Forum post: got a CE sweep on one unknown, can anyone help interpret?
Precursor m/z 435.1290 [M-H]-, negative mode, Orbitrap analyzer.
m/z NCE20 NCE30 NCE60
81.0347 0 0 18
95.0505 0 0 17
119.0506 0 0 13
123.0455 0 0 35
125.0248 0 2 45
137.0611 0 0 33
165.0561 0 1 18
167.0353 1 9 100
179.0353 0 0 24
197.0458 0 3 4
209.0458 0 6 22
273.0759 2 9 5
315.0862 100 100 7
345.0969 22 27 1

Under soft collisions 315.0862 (C17H15O6-) leads; under hard collisions 167.0353 (C8H7O4-) leads.
1. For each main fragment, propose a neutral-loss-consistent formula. 345.0969 C18H17O7-, 315.0862 C17H15O6-, 209.0458 C10H9O5-, 179.0353 C9H7O4-, 167.0353 C8H7O4-, 165.0561 C9H9O3-, 137.0611 C8H9O2-, 125.0248 C6H5O3-
2. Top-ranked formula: C21H24O10
3. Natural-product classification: Shikimates and Phenylpropanoids / Flavonoids
4. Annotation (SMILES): Oc1ccc(CCC(=O)c2c(O)cc(O)c(C3OC(CO)C(O)C(O)C3O)c2O)cc1
5. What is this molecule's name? Nothofagin
6. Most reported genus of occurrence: Aspalathus
